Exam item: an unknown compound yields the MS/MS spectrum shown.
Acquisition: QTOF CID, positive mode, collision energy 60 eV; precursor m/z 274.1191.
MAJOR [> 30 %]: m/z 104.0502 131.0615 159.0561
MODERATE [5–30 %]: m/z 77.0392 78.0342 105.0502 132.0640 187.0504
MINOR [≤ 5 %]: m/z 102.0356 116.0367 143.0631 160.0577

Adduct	[M+H]+
Formula	C14H15N3O3
Groups	amide, phenol, pyridine, morpholine
Smiles	Cc1ccc2c(O)c(C(=O)N3CCOCC3)cnc2n1
